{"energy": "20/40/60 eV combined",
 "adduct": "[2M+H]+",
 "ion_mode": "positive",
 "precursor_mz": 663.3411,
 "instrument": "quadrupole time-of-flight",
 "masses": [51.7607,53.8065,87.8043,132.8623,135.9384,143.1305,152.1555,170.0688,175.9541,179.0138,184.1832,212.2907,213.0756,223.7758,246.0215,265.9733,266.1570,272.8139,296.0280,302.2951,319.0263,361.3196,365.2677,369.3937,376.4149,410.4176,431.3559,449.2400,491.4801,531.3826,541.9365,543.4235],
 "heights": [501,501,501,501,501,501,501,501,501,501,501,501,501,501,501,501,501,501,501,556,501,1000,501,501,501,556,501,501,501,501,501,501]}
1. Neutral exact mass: 331.1685
2. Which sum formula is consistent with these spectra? C21H21N3O
3. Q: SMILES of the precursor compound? Cc1cc(C(=O)N(Cc2cccnc2)C2CC2)c2nccc(C)c2c1
